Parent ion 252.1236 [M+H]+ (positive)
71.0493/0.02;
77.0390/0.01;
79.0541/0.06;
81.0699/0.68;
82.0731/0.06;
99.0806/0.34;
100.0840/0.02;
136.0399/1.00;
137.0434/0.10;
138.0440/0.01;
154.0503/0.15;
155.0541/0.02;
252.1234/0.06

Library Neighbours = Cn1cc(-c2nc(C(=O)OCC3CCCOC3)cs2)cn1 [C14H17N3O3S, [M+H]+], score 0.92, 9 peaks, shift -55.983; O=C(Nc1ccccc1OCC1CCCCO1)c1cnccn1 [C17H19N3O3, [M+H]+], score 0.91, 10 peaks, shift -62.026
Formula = C13H17NO4
Fragments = 136.0399 C7H6NO2+; 99.0806 C6H11O+; 81.0699 C6H9+
Smiles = Cc1ccc(C(=O)OCCC2CCCO2)c(=O)[nH]1
Instrument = Bruker timsTOF Pro 2
Collision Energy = 20 eV
Ccs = 153.4
